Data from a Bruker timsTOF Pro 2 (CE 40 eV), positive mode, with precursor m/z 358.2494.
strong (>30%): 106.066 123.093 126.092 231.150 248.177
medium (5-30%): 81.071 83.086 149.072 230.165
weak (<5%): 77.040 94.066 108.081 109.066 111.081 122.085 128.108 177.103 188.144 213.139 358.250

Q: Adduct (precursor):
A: [M+H]+
Q: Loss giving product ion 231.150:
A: C7H13NO
Q: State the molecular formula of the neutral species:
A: C21H31N3O2
Q: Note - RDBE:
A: 8
Q: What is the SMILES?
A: Cc1cnccc1CNC(=O)C1CCC(NC(=O)CC2CCCC2)CC1
